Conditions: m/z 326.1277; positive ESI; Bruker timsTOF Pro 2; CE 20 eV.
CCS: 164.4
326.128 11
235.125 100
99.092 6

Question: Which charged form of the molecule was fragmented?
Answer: [M+Na]+
Question: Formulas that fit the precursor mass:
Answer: C16H18FN3O2 (+0.6 ppm), C10H20F3N3O4 (-7.0 ppm), C9H23FN3O5P (+8.4 ppm); 28 CHNOPSFCl formulas within 10 ppm
Question: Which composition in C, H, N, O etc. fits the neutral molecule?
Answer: C16H18FN3O2
Question: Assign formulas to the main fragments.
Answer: 235.125 C13H16FN2O+, 99.092 C5H11N2+
Question: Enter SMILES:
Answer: C1CN(C(=O)Cc2ccccc2F)CCN1Cc1ccon1
